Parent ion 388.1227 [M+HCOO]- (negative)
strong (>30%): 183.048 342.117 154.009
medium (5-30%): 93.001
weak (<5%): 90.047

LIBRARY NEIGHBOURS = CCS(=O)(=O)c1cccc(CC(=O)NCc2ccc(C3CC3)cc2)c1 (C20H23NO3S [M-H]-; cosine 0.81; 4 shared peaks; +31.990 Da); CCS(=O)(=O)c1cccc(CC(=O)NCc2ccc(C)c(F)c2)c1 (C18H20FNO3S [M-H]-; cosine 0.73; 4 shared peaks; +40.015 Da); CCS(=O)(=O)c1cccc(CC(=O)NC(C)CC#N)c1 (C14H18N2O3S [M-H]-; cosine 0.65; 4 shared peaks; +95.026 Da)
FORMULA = C19H21NO3S
FRAGMENTS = 342.117 C19H20NO3S-; 183.048 C9H11O2S-; 154.009 C7H6O2S-
SMILES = CCS(=O)(=O)c1cccc(CC(=O)NC2CCc3ccccc32)c1
INSTRUMENT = Bruker timsTOF Pro 2
COLLISION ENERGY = 20/40/60 eV combined
CCS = 187.0
